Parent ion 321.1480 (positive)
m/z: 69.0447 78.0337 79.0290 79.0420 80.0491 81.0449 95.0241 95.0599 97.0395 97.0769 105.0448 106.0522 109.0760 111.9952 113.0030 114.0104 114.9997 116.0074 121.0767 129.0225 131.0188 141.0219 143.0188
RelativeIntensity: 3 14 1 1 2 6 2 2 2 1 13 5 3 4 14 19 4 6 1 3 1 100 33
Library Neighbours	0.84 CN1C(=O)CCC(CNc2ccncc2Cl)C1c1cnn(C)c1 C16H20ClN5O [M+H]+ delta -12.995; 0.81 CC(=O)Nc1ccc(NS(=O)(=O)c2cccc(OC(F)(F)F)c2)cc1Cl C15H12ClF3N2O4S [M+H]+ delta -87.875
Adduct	[M+H]+
Candidate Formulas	C16H21ClN4O (+1.0 ppm), C9H23F2N4O4P (-5.5 ppm), C19H19F3O (+6.0 ppm), C10H23ClF2N4O3 (-6.1 ppm), C22H18F2 (+9.6 ppm); 46 CHNOPSFCl formulas within 10 ppm
Formula	C16H21ClN4O
Rdbe	8
Smiles	CCn1nccc1C1OCCCC1CNc1ccncc1Cl
Instrument	Bruker timsTOF Pro 2
Collision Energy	60 eV
Ccs	172.1
